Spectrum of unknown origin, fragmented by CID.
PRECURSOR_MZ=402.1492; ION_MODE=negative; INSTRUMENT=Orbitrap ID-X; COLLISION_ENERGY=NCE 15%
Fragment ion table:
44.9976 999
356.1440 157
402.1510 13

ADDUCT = [M+HCOO]-
FORMULA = C19H23N3O2S
SMILES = Cc1noc(C)c1CC(=O)NCC(c1csc2ccccc12)N(C)C
